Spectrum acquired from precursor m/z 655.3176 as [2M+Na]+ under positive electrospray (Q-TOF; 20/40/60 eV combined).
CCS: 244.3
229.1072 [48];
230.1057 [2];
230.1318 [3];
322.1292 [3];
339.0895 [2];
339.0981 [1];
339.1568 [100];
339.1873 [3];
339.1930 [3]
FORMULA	C15H20N6O2
FRAGMENTS	229.1072 C12H13N4O+
SMILES	NC(=O)c1cc(C2CCCN(Cc3nc(C4CC4)no3)C2)n[nH]1
